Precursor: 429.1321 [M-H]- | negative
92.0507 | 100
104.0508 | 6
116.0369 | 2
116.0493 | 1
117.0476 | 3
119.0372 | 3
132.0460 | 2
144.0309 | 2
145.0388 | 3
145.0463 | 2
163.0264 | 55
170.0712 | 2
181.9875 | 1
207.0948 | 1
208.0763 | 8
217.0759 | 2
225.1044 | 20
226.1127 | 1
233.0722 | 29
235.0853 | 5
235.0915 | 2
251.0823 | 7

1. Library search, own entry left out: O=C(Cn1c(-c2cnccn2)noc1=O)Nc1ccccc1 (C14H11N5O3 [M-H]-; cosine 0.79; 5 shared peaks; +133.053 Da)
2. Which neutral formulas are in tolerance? C14H25ClF6N4S (+0.3 ppm), C22H18N6O4 (+1.0 ppm), C19H25ClF2N4OS (-2.8 ppm), C17H31ClO8S (-8.0 ppm); 230 CHNOPSFCl formulas within 10 ppm
3. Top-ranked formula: C22H18N6O4
4. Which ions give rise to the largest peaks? 233.0722 C15H9N2O-, 163.0264 C6H3N4O2-, 92.0507 C6H6N-
5. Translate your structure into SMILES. c1(-c2noc(=O)n2CC(=O)Nc2ccccc2C(=O)NCc2ccccc2)ncccn1
6. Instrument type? Bruker timsTOF Pro 2
7. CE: 60 eV
8. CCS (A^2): 195.1
